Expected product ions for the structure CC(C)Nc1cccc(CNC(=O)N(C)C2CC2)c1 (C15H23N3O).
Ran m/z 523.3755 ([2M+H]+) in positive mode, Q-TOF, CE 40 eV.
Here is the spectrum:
DOMINANT (above 30% of base peak):
262.192 [C15H24N3O+] 148.112 [C10H14N+] 72.081 [C4H10N+]
INTERMEDIATE (5-30%):
220.145 [C12H18N3O+] 191.118 [C11H15N2O+] 149.069
Ion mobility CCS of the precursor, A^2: 225.0
